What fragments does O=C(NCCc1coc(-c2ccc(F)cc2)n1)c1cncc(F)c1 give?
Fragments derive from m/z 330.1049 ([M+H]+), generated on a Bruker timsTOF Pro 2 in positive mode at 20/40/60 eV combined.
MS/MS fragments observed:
• 69.034|92
• 76.018|30 "C5H2N+"
• 95.029|32 "C6H4F+"
• 96.025|170 "C5H3FN+"
• 109.045|22 "C7H6F+"
• 122.040|302
• 123.024|39
• 124.020|84 "C6H3FNO+"
• 135.061|43
• 162.072|67 "C10H9FN+"
• 190.067|1000
• 330.106|363 "C17H14F2N3O2+"
Ion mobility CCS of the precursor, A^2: 174.1
